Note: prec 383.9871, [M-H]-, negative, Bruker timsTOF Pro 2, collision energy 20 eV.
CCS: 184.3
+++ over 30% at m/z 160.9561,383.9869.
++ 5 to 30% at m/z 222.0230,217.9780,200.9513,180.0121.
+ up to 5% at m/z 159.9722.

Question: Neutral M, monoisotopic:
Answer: 384.9942
Question: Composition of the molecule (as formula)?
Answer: C16H13Cl2NO4S
Question: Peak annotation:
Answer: 222.0230 C10H8NO3S-; 217.9780 C8H6Cl2NO2-; 200.9513 C8H3Cl2O2-; 180.0121 C8H6NO2S-; 160.9561 C6H3Cl2O-
Question: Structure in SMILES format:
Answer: O=C(COc1ccc(Cl)cc1Cl)NC1CS(=O)(=O)c2ccccc21
